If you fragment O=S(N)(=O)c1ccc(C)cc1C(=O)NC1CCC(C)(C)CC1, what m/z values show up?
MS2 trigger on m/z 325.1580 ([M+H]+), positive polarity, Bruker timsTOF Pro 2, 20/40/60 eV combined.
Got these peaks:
high (30-100%): 117.0343 [C8H5O+], 134.0610 [C8H8NO+], 215.0492, 325.1588 [C16H25N2O3S+]
mid (5-30%): 69.0701 [C5H9+], 79.0546 [C6H7+], 89.0390 [C7H5+], 91.0548 [C7H7+], 106.0659 [C7H8N+], 198.0222 [C8H8NO3S+], 244.1703 [C16H22NO+]
low (0-5%): 77.0388 [C6H5+], 111.1177 [C8H15+]
CCS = 185.8
